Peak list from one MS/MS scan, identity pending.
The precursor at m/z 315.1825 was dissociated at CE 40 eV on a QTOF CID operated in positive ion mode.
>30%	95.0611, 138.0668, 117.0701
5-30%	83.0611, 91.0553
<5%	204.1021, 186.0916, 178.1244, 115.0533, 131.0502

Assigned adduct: [M+H]+. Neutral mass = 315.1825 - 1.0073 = 314.1752 Da.
Accurate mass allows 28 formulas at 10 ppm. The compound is C17H22N4O2 (+3.0 ppm, 9 rings plus double bonds).
Top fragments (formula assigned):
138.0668 C6H8N3O+, loss of C11H15NO
117.0701 C9H9+, loss of C8H14N4O2
95.0611 C5H7N2+, loss of C12H16N2O2
91.0553 C7H7+, loss of C10H16N4O2; benzyl/tropylium
83.0611 C4H7N2+, loss of C13H16N2O2
Each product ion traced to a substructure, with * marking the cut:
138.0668 *C(=O)NCc1cnn(C)c1
117.0701 *CC(*)Cc1ccccc1
95.0611 *Cc1cnn(C)c1
91.0553 *Cc1ccccc1
Solution: 2-benzyl-N-[(1-methyl-1H-pyrazol-4-yl)methyl]morpholine-4-carboxamide (C17H22N4O2), SMILES Cn1cc(CNC(=O)N2CCOC(Cc3ccccc3)C2)cn1.
